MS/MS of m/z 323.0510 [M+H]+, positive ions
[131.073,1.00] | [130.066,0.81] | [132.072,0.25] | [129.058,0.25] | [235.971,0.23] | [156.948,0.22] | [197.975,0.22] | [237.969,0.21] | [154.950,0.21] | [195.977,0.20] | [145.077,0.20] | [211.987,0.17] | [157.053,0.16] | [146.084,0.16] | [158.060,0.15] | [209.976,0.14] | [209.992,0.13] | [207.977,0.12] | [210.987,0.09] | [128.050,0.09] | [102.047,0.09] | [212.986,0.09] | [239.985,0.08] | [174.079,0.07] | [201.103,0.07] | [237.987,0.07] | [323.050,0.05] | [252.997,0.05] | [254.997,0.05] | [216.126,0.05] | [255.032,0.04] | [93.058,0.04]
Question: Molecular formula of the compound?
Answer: C13H15BrN4O
Question: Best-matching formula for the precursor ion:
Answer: C13H16BrN4O+
Question: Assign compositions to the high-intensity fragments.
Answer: 154.950 C6H4Br+
Question: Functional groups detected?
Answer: amide; benzene ring; aryl bromide
Question: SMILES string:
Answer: Cc1c(C(=O)NC(C)C)nnn1-c1cccc(Br)c1
Question: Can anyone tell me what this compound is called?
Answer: 1-(3-bromophenyl)-5-methyl-N-(propan-2-yl)-1H-1,2,3-triazole-4-carboxamide
Question: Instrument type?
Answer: Bruker timsTOF Pro 2
Question: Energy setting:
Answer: 20/40/60 eV combined
Question: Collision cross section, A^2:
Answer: 169.3
